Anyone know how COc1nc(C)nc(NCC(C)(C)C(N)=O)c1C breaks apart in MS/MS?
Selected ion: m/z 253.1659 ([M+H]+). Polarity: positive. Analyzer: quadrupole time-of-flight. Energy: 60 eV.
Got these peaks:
- STRONG (over 30%): 81.021 166.098 [C8H12N3O+]
- MEDIUM (5 to 30%): 93.045 [C5H5N2+] 95.060 [C5H7N2+] 96.045 [C5H6NO+] 111.055 138.067 [C6H8N3O+] 152.083 [C7H10N3O+]
Ion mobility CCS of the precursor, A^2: 158.9
